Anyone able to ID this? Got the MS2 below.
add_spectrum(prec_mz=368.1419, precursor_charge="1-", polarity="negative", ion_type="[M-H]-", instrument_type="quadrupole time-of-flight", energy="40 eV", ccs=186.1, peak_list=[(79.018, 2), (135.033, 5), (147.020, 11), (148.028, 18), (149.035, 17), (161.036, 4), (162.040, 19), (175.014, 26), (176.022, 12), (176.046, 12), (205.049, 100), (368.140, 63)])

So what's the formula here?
C20H20FN3O3
Top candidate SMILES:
Cc1oc2nc[nH]c(=O)c2c1C(=O)NCC1(c2ccc(F)cc2)CCCC1
What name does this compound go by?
N-{[1-(4-fluorophenyl)cyclopentyl]methyl}-6-methyl-4-oxo-3H,4H-furo[2,3-d]pyrimidine-5-carboxamide
